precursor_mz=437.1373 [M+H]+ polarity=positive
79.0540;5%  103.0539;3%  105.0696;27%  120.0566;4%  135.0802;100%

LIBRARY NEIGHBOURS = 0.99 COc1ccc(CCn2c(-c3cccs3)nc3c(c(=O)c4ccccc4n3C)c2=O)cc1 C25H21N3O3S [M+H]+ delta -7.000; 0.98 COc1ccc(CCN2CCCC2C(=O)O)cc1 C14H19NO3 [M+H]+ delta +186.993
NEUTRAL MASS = 436.1302
FORMULA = C23H21ClN4O3
SMILES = c1cc(C(C)NC(=O)Cn2cccc2-c2nc(-c3cccc(Cl)c3)no2)ccc1OC
INSTRUMENT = Orbitrap ID-X
COLLISION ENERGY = NCE 60
